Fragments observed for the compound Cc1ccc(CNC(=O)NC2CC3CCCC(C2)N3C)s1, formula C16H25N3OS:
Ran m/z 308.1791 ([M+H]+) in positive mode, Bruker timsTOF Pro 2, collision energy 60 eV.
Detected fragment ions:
[(67.0554, 37); (70.0658, 221); (77.0393, 290); (78.0469, 86); (79.0549, 527); (80.0504, 41); (81.0704, 240); (82.0662, 94); (91.0552, 126); (94.0665, 39); (96.0819, 143); (107.0861, 65); (111.0266, 999); (112.1129, 48); (138.1279, 181); (181.1344, 663)]
